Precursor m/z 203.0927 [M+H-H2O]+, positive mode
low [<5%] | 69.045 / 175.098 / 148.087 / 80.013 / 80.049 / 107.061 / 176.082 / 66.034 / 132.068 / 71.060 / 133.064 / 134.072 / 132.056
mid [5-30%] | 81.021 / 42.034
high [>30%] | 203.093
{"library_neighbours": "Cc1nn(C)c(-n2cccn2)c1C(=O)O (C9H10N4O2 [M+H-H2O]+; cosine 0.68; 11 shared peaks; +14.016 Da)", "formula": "C10H12N4O2", "smiles": "c1(C(=O)O)c(C)nn(C)c1-n1cc(C)cn1", "instrument": "Orbitrap ID-X", "collision_energy": "NCE 20/45/60 merged"}
